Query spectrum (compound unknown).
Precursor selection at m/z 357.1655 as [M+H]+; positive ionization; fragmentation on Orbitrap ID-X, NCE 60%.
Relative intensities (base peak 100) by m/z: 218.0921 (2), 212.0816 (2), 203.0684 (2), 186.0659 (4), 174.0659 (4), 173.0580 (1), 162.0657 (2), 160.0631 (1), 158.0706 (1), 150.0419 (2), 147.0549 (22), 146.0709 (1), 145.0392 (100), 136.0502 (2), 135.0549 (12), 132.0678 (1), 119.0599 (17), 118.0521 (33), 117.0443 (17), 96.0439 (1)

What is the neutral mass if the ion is [M+H]+? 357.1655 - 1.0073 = 356.1582 Da.
The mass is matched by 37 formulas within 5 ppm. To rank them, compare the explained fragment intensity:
C11H21N10O2P -1.2 ppm, 100%
C17H20N6O3 -4.1 ppm, 100%
C17H23ClF2N4 +0.8 ppm, 97%
C12H21ClN10O -1.7 ppm, 97%
C15H19F3N6O +2.8 ppm, 96%
Coverage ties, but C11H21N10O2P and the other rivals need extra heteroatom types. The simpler C17H20N6O3 is right (-4.1 ppm; RDBE 11).
Diagnostic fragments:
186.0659 C10H8N3O+, loss of C7H13N3O2
147.0549 C8H7N2O+, loss of C9H14N4O2
145.0392 C8H5N2O+, loss of C9H16N4O2
135.0549 C7H7N2O+, loss of C10H14N4O2
119.0599 C7H7N2+, loss of C10H14N4O3
118.0521 C7H6N2+, loss of C10H15N4O3
117.0443 C7H5N2+, loss of C10H16N4O3
Proposed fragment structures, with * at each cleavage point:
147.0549 *C(=O)c1ccc2nccn2c1
145.0392 *C(=O)c1ccc2nccn2c1
119.0599 *c1ccc2nccn2c1
118.0521 *c1ccc2nccn2c1
Everything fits c1(=O)[nH]nc(C2CC(OC)CN2C(=O)c2ccc3nccn3c2)n1CC, a C17H20N6O3 molecule.
